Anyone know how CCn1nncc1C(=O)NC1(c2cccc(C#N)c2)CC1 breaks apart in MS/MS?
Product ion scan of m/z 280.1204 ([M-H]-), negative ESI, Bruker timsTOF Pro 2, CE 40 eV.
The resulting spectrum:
102.0351:100[C7H4N-] 127.0297:6[C8H3N2-] 128.0505:9[C9H6N-] 140.0512:10[C10H6N-] 153.0461:12[C10H5N2-] 167.0615:12[C11H7N2-] 181.0411:29 182.0590:6 183.0563:52[C11H7N2O-] 194.0722:23 205.0648:10 278.1071:8
Collision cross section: 168.8
